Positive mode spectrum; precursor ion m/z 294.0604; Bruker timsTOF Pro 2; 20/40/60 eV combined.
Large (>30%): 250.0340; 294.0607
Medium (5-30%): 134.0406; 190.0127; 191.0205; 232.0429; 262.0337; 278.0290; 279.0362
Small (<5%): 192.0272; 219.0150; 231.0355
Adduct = [M+H]+
Neutral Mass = 293.0522
Precursor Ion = C14H13FNO3S+
Fragments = 279.0362 C13H10FNO3S+; 278.0290 C13H9FNO3S+; 262.0337 C13H9FNO2S+; 250.0340 C12H9FNO2S+; 232.0429 C12H10NO2S+; 219.0150 C11H6FNOS+; 191.0205 C10H6FNS+; 190.0127 C10H5FNS+
Neutral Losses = CH3 (a methyl radical) to 279.0362, CH4O (methanol) to 262.0337
Formula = C14H12FNO3S
Rdbe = 9
Groups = ester; methoxy; benzene ring; thiazole; aryl fluoride
Smiles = COC(=O)c1cnc(C=Cc2ccc(OC)c(F)c2)s1
